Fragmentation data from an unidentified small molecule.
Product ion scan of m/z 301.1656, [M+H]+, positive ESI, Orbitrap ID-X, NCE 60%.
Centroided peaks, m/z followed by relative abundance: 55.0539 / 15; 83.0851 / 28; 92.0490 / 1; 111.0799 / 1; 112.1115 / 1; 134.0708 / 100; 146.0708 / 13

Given [M+H]+, one obtains M = 301.1656 - 1.0073 = 300.1583 Da.
Considering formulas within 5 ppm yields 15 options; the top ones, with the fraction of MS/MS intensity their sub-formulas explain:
C16H20N4O2 -1.0 ppm, 100%
C9H20N10S -3.3 ppm, 99%
C9H17FN10O +4.1 ppm, 100%
Fragment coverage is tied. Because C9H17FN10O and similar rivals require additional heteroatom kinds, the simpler C16H20N4O2 is chosen (-1.0 ppm; RDBE 9).
Observed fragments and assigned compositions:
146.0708 C8H8N3+, loss of C8H13NO2
134.0708 C7H8N3+, loss of C9H13NO2
83.0851 C6H11+, loss of C10H10N4O2
55.0539 C4H7+, loss of C12H14N4O2
Likely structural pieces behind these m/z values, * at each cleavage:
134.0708 *Nc1nc2ccccc2[nH]1
83.0851 *C1CCCCC1
Candidate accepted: O=C(CNC(=O)C1CCCCC1)Nc1nc2ccccc2[nH]1, C16H20N4O2.
